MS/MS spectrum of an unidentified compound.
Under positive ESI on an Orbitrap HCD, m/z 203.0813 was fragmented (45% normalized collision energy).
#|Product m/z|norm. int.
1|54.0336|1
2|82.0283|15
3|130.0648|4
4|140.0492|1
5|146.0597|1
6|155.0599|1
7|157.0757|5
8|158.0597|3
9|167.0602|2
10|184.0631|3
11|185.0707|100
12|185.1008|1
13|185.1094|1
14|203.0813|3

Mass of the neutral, [M+H]+ basis: 203.0813 - 1.0073 = 202.0740 Da
3 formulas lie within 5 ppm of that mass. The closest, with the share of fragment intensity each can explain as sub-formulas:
C11H10N2O2 -1.0 ppm, 98%
C8H14ClF3 +2.0 ppm, 0%
C6H11ClN6 +3.2 ppm, 1%
A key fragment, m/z 185.0707, matches C11H9N2O+ derived from C11H10N2O2 and has no counterpart in C6H11ClN6.
Fragment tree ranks C11H10N2O2 first (-1.0 ppm, RDBE 8).
Formulas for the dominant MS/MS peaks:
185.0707 C11H9N2O+, loss of water (H2O)
158.0597 C10H8NO+, loss of CH3NO
157.0757 C10H9N2+, loss of CH2O2
Substructures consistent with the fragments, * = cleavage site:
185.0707 *C1CCn2c1nc1ccccc1c2=O
This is Vasicinone (C11H10N2O2): O=c1c2ccccc2nc2n1CCC2O
Any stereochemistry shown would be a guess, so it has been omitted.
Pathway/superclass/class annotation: Alkaloids > Anthranilic acid alkaloids > Quinazoline alkaloids
